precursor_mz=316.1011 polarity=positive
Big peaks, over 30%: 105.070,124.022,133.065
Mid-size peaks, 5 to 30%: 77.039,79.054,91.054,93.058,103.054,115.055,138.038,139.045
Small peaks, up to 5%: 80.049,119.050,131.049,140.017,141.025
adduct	[M+H]+
candidate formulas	C11H23Cl2N3OS (-0.2 ppm), C17H17NO3S (+2.9 ppm), C15H19F2NS2 (+3.6 ppm), C10H20ClFN3O3P (+7.4 ppm), C17H14FNO4 (+10.0 ppm); 48 CHNOPSFCl formulas within 10 ppm
formula	C17H17NO3S
groups	amide, benzene ring
smiles	CS(=O)c1ccc(NC(=O)C2CCOc3ccccc32)cc1
instrument	Bruker timsTOF Pro 2
collision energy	60 eV
ccs	180.4
